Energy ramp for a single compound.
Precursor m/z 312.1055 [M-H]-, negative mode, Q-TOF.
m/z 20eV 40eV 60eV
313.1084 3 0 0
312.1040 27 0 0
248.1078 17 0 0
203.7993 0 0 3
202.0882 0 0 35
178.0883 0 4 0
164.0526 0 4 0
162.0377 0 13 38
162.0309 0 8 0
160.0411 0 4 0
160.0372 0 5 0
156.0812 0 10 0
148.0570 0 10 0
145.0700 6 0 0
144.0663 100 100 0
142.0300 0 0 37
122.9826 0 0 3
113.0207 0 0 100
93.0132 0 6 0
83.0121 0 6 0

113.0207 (C6H3F2-) becomes the base peak at high energy, while 144.0663 (C6H10NO3-) holds that role at low energy.
For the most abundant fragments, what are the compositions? 248.1078 C14H15FNO2-, 144.0663 C6H10NO3-, 113.0207 C6H3F2-
Give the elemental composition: C15H17F2NO4
Molecule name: 2-{4-[3-(2,3-difluorophenyl)propanoyl]morpholin-3-yl}acetic acid
What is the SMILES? O=C(O)CC1COCCN1C(=O)CCc1cccc(F)c1F
